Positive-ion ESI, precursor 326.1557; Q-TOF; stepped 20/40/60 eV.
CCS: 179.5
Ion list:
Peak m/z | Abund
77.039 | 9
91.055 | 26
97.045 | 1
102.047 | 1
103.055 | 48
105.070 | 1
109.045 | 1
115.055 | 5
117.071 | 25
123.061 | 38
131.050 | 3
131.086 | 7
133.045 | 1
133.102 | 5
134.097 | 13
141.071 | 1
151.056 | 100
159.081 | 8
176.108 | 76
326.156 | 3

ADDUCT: [M+H]+
FORMULA: C20H20FNO2
RDBE: 11
SMILES: O=C(CC1CC1c1ccccc1)NC1CCOc2c(F)cccc21
